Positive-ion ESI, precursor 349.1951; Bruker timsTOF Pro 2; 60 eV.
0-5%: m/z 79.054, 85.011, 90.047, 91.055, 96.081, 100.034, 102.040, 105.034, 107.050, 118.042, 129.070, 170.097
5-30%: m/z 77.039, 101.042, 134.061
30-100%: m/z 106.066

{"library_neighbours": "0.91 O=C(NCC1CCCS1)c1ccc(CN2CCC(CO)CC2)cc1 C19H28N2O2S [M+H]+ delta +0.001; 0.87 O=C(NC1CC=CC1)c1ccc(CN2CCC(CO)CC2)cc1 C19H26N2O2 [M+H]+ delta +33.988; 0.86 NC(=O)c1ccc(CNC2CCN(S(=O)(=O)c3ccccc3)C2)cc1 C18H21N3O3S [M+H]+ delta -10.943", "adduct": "[M+H]+", "neutral_mass": "348.1871", "formula": "C19H28N2O2S", "fragments": "134.061 C8H8NO+, 106.066 C7H8N+, 77.039 C6H5+", "smiles": "O=C(NC1CCCSC1)c1ccc(CN2CCC(CO)CC2)cc1"}
